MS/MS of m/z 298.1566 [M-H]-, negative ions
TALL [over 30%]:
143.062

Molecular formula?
C17H21N3O2
Interpreted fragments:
143.062 C9H7N2-
Proposed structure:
CC1(CNC(=O)c2c[nH]c(-c3ccccc3)n2)CCOCC1
Instrument:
Bruker timsTOF Pro 2
Which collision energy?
60 eV
CCS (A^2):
184.1
